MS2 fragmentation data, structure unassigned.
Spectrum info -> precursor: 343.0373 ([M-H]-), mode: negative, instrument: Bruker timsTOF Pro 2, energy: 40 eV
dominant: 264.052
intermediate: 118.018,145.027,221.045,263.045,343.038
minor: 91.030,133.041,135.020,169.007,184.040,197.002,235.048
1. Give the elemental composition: C14H11F3N2O3S
2. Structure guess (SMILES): CS(=O)(=O)c1ccc(NC(=O)c2ccc(C(F)(F)F)cc2)cn1
